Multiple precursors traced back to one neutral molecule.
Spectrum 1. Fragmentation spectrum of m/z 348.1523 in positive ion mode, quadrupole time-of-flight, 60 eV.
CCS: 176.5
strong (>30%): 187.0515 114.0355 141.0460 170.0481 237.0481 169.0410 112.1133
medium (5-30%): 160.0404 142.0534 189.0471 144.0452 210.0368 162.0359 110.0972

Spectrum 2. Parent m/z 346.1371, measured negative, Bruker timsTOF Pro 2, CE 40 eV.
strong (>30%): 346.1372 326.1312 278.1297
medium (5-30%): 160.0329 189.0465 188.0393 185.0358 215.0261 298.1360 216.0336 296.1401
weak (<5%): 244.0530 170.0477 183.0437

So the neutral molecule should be 347.1450 from 348.1523 as [M+H]+, 347.1444 from 346.1371 as [M-H]-.
What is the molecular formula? C18H19F2N3O2. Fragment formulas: from the [M+H]+ precursor, 237.0481 C11H7F2N2O2+; 187.0515 C10H7N2O2+; 112.1133 C7H14N+; 110.0972 C7H12N+. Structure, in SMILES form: C1CN(C(=O)c2c[nH]nc2-c2cccc(OC(F)F)c2)CC2(C1)CC2.
